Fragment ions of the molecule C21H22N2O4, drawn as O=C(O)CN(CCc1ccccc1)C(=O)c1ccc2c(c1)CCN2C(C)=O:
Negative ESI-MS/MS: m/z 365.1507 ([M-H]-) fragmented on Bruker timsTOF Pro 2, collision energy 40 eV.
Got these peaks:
<mass>319.144 303.149 277.135 229.099 227.082 217.098 215.083 202.087 187.088 175.089 160.077 91.055</mass>
<abundance>4 4 5 6 9 30 34 5 8 4 100 11</abundance>
<ann>"C20H19N2O2-" "C20H19N2O-" "C18H17N2O-" "C13H13N2O2-" "C13H11N2O2-" "C12H13N2O2-" "C12H11N2O2-" "C12H12NO2-" "C11H11N2O-" "C10H11N2O-" "C10H10NO-" "C7H7-"</ann>
